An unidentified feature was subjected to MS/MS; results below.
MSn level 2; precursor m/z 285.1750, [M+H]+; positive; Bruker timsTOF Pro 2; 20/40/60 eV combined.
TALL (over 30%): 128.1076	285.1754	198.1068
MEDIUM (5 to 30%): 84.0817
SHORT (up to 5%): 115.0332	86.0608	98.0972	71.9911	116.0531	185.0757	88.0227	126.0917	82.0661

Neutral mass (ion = [M+H]+): 285.1750 - 1.0073 = 284.1677 Da.
Q: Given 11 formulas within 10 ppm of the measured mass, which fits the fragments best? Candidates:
C10H25FN4O2S -1.8 ppm, 97%
C13H24N4OS +2.3 ppm, 100%
C8H19F3N8 -2.7 ppm, 96%
Coverage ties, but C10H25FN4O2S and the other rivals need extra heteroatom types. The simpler C13H24N4OS is right (+2.3 ppm; RDBE 4).
Major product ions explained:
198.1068 C9H16N3S+, loss of morpholine (C4H9NO)
128.1076 C7H14NO+, loss of C6H11N3S
84.0817 C5H10N+, loss of C8H15N3OS
Pieces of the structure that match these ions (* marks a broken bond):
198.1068 *CC(C)Nc1nc(C(C)(C)C)ns1
128.1076 *C(C)CN1CCOCC1
So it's CC(CN1CCOCC1)Nc1nc(C(C)(C)C)ns1, which fits C13H24N4OS.
